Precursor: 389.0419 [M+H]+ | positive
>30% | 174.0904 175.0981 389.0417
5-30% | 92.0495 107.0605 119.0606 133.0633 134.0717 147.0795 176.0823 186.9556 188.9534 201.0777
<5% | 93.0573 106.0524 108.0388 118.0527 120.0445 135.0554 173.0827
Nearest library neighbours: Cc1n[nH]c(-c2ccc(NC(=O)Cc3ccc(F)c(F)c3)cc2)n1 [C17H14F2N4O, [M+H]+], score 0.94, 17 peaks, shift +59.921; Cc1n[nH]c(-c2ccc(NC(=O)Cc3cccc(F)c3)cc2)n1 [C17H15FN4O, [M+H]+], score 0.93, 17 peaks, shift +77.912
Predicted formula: C17H14BrFN4O
Precursor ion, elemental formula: C17H15BrFN4O+
Neutral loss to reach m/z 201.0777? C7H6BrF
Functional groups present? amide; benzene ring; aryl fluoride; aryl bromide
What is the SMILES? Cc1n[nH]c(-c2ccc(NC(=O)Cc3cc(F)ccc3Br)cc2)n1
Instrument: Bruker timsTOF Pro 2
Collision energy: stepped 20/40/60 eV
CCS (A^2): 189.8
